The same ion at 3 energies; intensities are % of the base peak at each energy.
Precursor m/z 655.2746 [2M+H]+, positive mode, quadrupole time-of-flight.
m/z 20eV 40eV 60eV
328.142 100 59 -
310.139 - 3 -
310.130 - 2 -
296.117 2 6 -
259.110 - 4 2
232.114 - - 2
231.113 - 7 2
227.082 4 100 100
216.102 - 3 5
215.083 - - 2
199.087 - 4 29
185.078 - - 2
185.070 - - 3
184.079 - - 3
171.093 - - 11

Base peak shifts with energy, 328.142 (C16H18N5O3+) first, then 227.082 (C13H11N2O2+) at the top of the ramp.
- State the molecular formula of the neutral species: C16H17N5O3
- Translate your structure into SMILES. COC(=O)c1c(NC(=O)C(C)n2cncn2)c2ccccc2n1C
